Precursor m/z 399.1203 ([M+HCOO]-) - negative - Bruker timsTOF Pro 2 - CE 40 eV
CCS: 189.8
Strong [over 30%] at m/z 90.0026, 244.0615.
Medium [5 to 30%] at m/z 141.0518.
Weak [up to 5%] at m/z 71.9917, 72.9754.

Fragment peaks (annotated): 141.0518 C8H7F2-; 90.0026 C2H4NOS-; 71.9917 C2H2NS-. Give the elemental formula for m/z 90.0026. C2H4NOS-. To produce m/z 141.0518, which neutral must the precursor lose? C10H14N2O4S. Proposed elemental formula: C17H20F2N2O2S. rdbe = 8. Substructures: amide; thioether; benzene ring; aryl fluoride. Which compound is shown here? N-[2-(3,4-difluorophenyl)propyl]-2-{[(3,5-dimethyl-1,2-oxazol-4-yl)methyl]sulfanyl}acetamide. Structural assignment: Cc1noc(C)c1CSCC(=O)NCC(C)c1ccc(F)c(F)c1.
